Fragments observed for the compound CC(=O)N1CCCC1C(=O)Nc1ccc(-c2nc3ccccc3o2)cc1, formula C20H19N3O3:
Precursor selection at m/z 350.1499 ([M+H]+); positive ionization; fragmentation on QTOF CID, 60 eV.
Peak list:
big peaks: 70.0664 [C4H8N+],211.0875 [C13H11N2O+]. mid-size peaks: 112.0759 [C6H10NO+],118.0532. small peaks: 119.0610,182.0838 [C12H10N2+],183.0928 [C12H11N2+],194.0609 [C13H8NO+].
CCS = 189.7
